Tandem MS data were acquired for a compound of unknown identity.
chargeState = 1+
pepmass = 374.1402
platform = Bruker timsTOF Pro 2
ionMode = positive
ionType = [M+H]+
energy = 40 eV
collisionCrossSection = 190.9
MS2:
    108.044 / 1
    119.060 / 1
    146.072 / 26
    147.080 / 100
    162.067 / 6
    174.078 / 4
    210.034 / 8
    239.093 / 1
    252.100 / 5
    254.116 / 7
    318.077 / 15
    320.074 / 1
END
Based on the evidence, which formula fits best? C16H19N7O2S
Which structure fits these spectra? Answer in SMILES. Cc1nn(C)c2ncc(S(=O)(=O)Nc3nn(C(C)(C)C)cc3C#N)cc12
